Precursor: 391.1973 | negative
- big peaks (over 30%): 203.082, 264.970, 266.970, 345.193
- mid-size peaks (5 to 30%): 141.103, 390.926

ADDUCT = [M+HCOO]-
NEUTRAL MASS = 346.2005
FORMULA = C18H26N4O3
INSTRUMENT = Orbitrap ID-X
COLLISION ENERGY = NCE 30
